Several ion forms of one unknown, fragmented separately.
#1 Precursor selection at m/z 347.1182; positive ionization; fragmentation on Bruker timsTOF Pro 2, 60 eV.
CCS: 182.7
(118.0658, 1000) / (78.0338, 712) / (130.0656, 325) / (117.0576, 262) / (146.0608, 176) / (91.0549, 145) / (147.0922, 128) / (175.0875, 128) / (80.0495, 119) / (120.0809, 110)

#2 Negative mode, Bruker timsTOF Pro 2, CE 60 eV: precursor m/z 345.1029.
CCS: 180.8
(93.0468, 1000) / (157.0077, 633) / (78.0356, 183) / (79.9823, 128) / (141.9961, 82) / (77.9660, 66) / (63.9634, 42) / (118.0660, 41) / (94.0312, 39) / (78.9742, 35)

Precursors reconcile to 346.1109 from 347.1182 as [M+H]+, 346.1102 from 345.1029 as [M-H]-.
Q: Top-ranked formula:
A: C16H18N4O3S
Q: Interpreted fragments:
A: from the [M-H]- precursor, 157.0077 C5H5N2O2S-, 141.9961 C5H4NO2S-, 93.0468 C5H5N2-, 79.9823 H2NO2S-, 78.0356 C5H4N-
Q: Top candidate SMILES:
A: c1cncc(C2C(CNS(=O)(=O)c3cccnc3)CC(=O)N2C)c1
